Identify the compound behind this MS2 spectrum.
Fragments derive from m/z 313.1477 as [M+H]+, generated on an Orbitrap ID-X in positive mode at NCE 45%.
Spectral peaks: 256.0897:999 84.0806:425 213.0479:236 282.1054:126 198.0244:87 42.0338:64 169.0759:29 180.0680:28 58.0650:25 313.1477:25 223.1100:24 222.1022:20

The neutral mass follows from [M+H]+ as 313.1477 - 1.0073 = 312.1404 Da.
A 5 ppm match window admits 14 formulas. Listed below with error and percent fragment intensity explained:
C16H22ClFN2O -0.1 ppm, 95%
C15H22FN2O2P +0.4 ppm, 79%
C9H24N6O2S2 +0.7 ppm, 79%
C17H20N4S -1.4 ppm, 100%
C11H19F3N4O3 -1.6 ppm, 95%
C17H20N4S (-1.4 ppm, RDBE 10) gives the best fit to the product ions.
With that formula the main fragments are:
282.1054 C16H16N3S+, loss of methylamine (CH5N)
256.0897 C14H14N3S+, loss of C3H7N
213.0479 C12H9N2S+, loss of C5H12N2
198.0244 C11H6N2S+, loss of C6H15N2
84.0806 C5H10N+, loss of C12H11N3S
42.0338 C2H4N+, loss of C15H17N3S
Chemical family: Organoheterocyclic compounds / Benzodiazepines
Here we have olanzapine, C17H20N4S, whose SMILES is Cc1cc2c(s1)Nc1ccccc1N=C2N1CCN(C)CC1.
